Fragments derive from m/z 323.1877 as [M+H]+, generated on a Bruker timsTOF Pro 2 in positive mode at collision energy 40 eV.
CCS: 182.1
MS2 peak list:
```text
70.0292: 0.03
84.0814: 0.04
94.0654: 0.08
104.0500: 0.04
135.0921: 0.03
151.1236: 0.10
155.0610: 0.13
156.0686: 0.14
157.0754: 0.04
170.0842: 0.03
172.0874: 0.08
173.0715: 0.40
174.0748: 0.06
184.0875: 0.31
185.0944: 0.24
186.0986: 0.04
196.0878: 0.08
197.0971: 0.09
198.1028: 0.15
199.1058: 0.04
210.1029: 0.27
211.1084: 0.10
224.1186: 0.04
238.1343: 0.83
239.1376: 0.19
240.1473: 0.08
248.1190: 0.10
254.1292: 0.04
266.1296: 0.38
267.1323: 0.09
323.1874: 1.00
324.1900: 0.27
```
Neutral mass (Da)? 322.1794. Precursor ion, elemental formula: C19H23N4O+. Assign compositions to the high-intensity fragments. 266.1296 C16H16N3O+, 238.1343 C15H16N3+, 173.0715 C10H9N2O+. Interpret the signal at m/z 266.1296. C16H16N3O+. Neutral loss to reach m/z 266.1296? C3H7N. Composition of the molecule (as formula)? C19H22N4O. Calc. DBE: 11. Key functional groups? amide, aniline nitrogen, benzene ring, piperidine, pyrimidine. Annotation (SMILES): c1ccccc1-c1nccc(N2CCCC(C(=O)NC3CC3)C2)n1. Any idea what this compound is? N-cyclopropyl-1-(2-phenylpyrimidin-4-yl)piperidine-3-carboxamide.
